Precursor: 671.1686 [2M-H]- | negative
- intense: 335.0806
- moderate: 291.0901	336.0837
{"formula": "C16H17ClN2O4", "precursor_ion": "C32H33Cl2N4O8-", "fragments": "335.0806 C16H16ClN2O4-, 291.0901 C15H16ClN2O2-", "smiles": "O=C(c1ccc(Cl)cc1)N1CCN(C(=O)C2(C(=O)O)CC2)CC1", "name": "1-[4-(4-chlorobenzoyl)piperazine-1-carbonyl]cyclopropane-1-carboxylic acid", "instrument": "Bruker timsTOF Pro 2", "collision_energy": "20 eV", "ccs": "248.3"}
